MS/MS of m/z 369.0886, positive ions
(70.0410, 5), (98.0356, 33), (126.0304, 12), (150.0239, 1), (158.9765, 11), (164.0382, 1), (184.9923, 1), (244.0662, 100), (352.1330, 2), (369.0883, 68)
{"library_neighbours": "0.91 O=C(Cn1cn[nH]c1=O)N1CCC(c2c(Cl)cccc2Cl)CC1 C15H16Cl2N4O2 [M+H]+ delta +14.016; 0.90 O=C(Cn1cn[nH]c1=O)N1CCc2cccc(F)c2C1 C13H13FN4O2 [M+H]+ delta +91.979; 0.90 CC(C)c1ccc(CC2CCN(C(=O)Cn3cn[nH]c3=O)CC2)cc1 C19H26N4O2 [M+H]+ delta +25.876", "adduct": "[M+H]+", "candidate_formulas": "C16H18Cl2N4O2 (+1.7 ppm), C16H17ClF4O3 (+3.0 ppm), C9H19F3N4O4S2 (+3.6 ppm); 161 CHNOPSFCl formulas within 10 ppm", "formula": "C16H18Cl2N4O2", "smiles": "O=C(Cn1cn[nH]c1=O)N1CCC(Cc2cc(Cl)ccc2Cl)CC1", "instrument": "Bruker timsTOF Pro 2", "collision_energy": "stepped 20/40/60 eV", "ccs": "191.6"}
